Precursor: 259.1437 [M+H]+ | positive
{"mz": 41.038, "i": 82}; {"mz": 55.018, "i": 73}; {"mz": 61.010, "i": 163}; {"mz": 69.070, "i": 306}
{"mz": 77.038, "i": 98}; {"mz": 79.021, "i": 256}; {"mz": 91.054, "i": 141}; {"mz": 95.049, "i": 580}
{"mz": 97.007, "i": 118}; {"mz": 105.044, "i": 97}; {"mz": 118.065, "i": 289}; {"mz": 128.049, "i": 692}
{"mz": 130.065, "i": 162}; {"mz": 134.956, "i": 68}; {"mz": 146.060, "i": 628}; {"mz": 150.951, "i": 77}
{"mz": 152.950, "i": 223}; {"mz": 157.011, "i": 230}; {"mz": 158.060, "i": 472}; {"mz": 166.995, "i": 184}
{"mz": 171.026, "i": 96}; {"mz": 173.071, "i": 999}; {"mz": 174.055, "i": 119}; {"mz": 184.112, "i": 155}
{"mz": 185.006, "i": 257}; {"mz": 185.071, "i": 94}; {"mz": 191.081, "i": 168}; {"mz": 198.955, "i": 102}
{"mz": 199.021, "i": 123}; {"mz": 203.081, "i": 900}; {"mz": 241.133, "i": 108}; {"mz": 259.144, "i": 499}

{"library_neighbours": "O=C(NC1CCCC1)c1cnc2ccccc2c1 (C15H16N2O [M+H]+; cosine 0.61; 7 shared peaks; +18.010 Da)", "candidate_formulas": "C15H18N2O2 (-1.6 ppm), C10H19ClN6 (+1.7 ppm), C6H20FN6O2P (-2.0 ppm), C7H20ClFN6O (-2.7 ppm); 8 CHNOPSFCl formulas within 5 ppm", "formula": "C15H18N2O2", "precursor_ion": "C15H19N2O2+", "fragments": "203.081 C11H11N2O2+, 173.071 C10H9N2O+, 128.049 C9H6N+", "groups": "amide; benzene ring", "smiles": "C=C(C)CCNC(=O)C1CC(c2ccccc2)=NO1", "instrument": "Orbitrap ID-X", "collision_energy": "NCE 20/30/60 merged"}
